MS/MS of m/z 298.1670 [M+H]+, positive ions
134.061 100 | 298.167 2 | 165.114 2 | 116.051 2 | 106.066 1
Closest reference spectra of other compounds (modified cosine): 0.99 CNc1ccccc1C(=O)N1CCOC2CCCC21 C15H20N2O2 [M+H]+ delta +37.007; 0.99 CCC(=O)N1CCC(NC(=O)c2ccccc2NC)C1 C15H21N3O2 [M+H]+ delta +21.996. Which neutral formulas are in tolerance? C13H28FNOS2 (+0.3 ppm), C16H19N5O (+2.6 ppm), C11H19F4N5 (+6.9 ppm), C12H25ClFN3O2 (-7.4 ppm), C14H29Cl2NO (-9.7 ppm); 20 CHNOPSFCl formulas within 10 ppm. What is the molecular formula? C16H19N5O. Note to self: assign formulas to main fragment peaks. 134.061 C8H8NO+. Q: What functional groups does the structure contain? amide; aniline nitrogen; benzene ring; piperazine. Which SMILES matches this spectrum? CNc1ccccc1C(=O)N1CCN(c2cnccn2)CC1. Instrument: Bruker timsTOF Pro 2. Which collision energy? 20 eV. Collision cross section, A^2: 162.0.
